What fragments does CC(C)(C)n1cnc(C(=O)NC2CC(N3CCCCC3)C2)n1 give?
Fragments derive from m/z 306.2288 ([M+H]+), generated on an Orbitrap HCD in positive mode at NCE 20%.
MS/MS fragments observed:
MZ=306.2288|INT=100
MZ=250.1663|INT=3
MZ=221.1398|INT=17
MZ=165.0771|INT=15
MZ=138.1277|INT=9
